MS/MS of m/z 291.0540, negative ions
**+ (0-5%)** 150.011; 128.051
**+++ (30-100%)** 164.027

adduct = [M-H]-
formula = C14H13ClN2O3
name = 1-(3-chloro-1-methyl-1H-indole-2-amido)cyclopropane-1-carboxylic acid
smiles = Cn1c(C(=O)NC2(C(=O)O)CC2)c(Cl)c2ccccc21
instrument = Bruker timsTOF Pro 2
collision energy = 40 eV
ccs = 168.9
